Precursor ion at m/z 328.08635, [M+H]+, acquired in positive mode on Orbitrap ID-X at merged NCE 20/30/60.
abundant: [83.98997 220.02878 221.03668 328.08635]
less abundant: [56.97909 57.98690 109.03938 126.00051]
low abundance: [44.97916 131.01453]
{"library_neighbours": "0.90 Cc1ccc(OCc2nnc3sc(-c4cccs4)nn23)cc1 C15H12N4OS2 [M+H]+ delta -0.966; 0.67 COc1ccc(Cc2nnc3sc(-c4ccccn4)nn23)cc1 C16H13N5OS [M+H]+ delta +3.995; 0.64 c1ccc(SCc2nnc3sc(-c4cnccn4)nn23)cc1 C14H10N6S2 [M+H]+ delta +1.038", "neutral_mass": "327.0790", "formula": "C15H13N5O2S", "precursor_ion": "C15H14N5O2S+", "fragments": "220.02878 C8H6N5OS+", "smiles": "Cc1ccc(OCc2nnc3sc(-c4cc(C)on4)nn23)cc1", "name": "6-(5-methyl-3-isoxazolyl)-3-[(4-methylphenoxy)methyl][1,2,4]triazolo[3,4-b][1,3,4]thiadiazole"}
